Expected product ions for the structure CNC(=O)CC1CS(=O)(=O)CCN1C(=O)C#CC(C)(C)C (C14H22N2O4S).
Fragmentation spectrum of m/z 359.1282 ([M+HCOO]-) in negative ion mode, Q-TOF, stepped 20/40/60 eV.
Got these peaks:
strong (>30%): 131.0169 188.0385 313.1226
medium (5-30%): 98.0600 139.0519 256.1008 359.1281
weak (<5%): 105.0004
Collision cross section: 181.6
